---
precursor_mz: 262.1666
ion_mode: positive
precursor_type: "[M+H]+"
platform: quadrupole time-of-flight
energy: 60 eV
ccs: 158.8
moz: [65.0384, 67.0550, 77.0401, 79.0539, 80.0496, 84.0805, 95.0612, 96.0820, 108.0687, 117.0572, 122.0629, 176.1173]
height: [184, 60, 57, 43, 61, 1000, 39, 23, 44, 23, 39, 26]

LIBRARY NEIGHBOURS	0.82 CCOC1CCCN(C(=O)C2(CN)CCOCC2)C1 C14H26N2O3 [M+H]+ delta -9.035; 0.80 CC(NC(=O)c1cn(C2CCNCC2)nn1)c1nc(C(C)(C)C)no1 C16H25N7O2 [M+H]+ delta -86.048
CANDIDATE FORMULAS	C13H19N5O (+1.4 ppm), C11H24N3O2P (-4.9 ppm), C12H23NO5 (+6.5 ppm); 7 CHNOPSFCl formulas within 10 ppm
FORMULA	C13H19N5O
DIAGNOSTIC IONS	84.0805 = tetrahydropyridinium (piperidine type)
SMILES	O=C(C1CC12CC2)N1CCCCC1Cc1nn[nH]n1
